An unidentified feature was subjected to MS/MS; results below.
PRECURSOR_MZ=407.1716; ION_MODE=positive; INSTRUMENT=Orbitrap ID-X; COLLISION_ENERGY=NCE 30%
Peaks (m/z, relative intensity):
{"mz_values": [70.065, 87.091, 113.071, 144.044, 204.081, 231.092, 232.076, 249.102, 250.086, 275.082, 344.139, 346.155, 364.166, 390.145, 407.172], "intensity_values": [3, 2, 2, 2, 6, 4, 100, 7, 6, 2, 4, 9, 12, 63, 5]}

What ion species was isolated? [M+H]+. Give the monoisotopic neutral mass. 406.1641. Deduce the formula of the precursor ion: C22H23N4O4+. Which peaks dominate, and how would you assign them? 390.145 C22H20N3O4+; 364.166 C21H22N3O3+; 232.076 C16H10NO+. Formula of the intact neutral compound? C22H22N4O4. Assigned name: EiM08-12208. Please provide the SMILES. NC(=O)NCCCC(NC(=O)c1cc(-c2ccccc2)nc2ccccc12)C(=O)O.
